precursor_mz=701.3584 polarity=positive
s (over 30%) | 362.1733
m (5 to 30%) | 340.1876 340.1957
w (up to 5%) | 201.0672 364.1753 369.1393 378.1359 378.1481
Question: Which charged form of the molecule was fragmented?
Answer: [2M+Na]+
Question: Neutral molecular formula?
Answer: C21H25NO3
Question: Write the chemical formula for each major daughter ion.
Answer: 362.1733 C21H25NNaO3+
Question: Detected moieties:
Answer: amide; phenol; methoxy; benzene ring
Question: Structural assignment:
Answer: c1(CN(C(=O)CC(C)c2ccccc2)C2CC2)ccc(O)c(OC)c1
Question: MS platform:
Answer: Bruker timsTOF Pro 2
Question: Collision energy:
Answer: 20/40/60 eV combined
Question: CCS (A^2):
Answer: 249.0
